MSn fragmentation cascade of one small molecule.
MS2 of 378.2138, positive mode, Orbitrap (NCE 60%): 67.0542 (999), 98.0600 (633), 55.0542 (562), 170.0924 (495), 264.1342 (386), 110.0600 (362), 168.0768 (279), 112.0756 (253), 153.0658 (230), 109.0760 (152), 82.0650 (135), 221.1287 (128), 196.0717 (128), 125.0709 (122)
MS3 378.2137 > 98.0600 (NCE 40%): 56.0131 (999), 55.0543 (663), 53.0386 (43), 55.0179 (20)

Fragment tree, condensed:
C18H28N5O4+ -(C13H20N4O3)-> C5H8NO+
Question: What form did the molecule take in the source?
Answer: [M+H]+
Question: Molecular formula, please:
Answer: C18H27N5O4
Question: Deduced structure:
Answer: O=C(C1CCN(C(=O)N2CCCC2)CC1)N1CCC(c2n[nH]c(=O)o2)CC1
